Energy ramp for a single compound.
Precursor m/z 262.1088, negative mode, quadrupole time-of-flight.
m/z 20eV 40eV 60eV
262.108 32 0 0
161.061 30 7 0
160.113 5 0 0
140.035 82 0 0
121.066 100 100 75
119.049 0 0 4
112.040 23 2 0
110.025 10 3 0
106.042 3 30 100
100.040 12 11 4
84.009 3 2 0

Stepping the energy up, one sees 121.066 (C8H9O-) lose its lead to 106.042 (C7H6O-).
{"adduct": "[M-H]-", "fragments": "161.061 C10H9O2-, 140.035 C6H6NO3-, 121.066 C8H9O-, 112.040 C5H6NO2-, 106.042 C7H6O-, 100.040 C4H6NO2-", "formula": "C14H17NO4", "smiles": "CCc1ccccc1OCC(=O)NC1(C(=O)O)CC1"}
